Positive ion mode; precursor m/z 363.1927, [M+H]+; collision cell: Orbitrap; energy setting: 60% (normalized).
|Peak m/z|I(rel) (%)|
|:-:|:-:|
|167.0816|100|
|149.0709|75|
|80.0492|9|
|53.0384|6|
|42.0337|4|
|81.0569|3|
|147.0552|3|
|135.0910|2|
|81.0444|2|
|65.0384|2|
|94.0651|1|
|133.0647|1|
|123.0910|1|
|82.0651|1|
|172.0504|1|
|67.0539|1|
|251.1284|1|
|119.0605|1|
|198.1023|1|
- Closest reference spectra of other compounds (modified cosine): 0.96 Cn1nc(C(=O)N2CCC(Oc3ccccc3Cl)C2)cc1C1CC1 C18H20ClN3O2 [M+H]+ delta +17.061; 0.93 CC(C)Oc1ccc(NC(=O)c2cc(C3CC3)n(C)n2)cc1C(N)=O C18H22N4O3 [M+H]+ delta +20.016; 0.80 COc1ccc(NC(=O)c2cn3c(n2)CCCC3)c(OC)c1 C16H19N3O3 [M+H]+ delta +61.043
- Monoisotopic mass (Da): 362.1855
- Possible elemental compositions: C20H22N6O (-0.2 ppm), C14H27ClF4N4 (-1.7 ppm), C19H26N2O5 (+3.5 ppm), C9H25ClF2N10O (-4.2 ppm); 27 CHNOPSFCl formulas within 5 ppm
- Identify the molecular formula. C20H22N6O
- Formula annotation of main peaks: 149.0709 C8H9N2O+, 53.0384 C4H5+, 42.0337 C2H4N+
- Putative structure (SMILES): Cn1nc(C(=O)Nc2nc3ccccc3nc2N2CCCC2)cc1C1CC1
